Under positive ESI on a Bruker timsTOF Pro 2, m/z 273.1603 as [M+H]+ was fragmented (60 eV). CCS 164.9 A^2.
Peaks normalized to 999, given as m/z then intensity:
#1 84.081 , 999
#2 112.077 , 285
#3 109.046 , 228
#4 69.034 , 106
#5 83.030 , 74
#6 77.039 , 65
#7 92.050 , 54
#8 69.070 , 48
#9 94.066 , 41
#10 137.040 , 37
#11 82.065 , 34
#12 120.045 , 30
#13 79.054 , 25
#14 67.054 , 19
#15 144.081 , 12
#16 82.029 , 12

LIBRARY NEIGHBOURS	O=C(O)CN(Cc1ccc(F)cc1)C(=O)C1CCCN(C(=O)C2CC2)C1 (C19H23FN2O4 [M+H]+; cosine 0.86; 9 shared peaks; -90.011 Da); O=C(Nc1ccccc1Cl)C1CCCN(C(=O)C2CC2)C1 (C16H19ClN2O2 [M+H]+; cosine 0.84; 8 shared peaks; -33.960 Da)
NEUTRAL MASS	272.1525
FORMULA	C16H20N2O2
FRAGMENTS	112.077 C6H10NO+; 94.066 C6H8N+; 92.050 C6H6N+; 84.081 C5H10N+; 82.065 C5H8N+; 77.039 C6H5+; 69.070 C5H9+; 69.034 C4H5O+
DIAGNOSTIC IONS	84.081 = tetrahydropyridinium (piperidine type), 77.039 = phenyl
GROUPS	amide; benzene ring; piperidine
SMILES	O=C(Nc1ccccc1)C1CCN(C(=O)C2CC2)CC1
NAME	1-cyclopropanecarbonyl-N-phenylpiperidine-4-carboxamide
